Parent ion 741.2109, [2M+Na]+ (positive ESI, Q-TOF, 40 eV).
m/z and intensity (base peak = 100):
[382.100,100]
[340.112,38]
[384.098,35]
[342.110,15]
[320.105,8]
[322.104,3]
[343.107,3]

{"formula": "C17H20ClF2NO3"}
